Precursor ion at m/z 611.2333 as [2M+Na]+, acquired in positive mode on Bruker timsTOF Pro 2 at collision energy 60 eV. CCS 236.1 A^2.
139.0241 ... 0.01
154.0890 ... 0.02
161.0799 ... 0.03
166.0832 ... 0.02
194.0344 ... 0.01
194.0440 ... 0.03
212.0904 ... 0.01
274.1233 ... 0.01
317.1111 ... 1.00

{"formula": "C14H18N2O5", "rdbe": "7", "smiles": "Cc1cc(COCC(=O)N2C3CCC(C3)C2C(=O)O)no1", "name": "(1R,3S,4S)-2-{2-[(5-methyl-1,2-oxazol-3-yl)methoxy]acetyl}-2-azabicyclo[2.2.1]heptane-3-carboxylic acid"}
